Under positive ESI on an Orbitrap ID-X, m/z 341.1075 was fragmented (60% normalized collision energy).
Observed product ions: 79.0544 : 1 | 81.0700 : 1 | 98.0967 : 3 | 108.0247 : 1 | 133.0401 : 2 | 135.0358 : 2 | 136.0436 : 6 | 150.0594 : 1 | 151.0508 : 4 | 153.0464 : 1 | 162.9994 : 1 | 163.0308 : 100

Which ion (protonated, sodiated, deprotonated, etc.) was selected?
[M+H]+
Give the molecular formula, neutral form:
C14H17FN4O3S
Which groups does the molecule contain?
amide, sulfonamide, benzene ring, piperidine, imidazole, aryl fluoride
Canonical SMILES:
NS(=O)(=O)CC1CCCN(C(=O)c2cc3nc[nH]c3cc2F)C1
